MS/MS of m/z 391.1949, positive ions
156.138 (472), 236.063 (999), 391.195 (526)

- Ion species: [M+H]+
- Which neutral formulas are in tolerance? C17H33F3O2S2 (+0.6 ppm), C18H29F2N2O3P (-2.0 ppm), C20H24F2N4O2 (+2.3 ppm), C15H25ClF2N8 (+4.5 ppm); 45 CHNOPSFCl formulas within 5 ppm
- What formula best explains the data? C20H24F2N4O2
- Which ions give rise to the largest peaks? 236.063 C11H8F2N3O+; 156.138 C9H18NO+
- Annotated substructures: urea; benzene ring; piperidine; pyrazole; aryl fluoride
- What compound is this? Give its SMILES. Cn1nc(-c2ccc(F)cc2F)cc1NC(=O)N1CCCC2(CCOCC2)C1
- Instrument: Orbitrap ID-X
- Collision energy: NCE 20
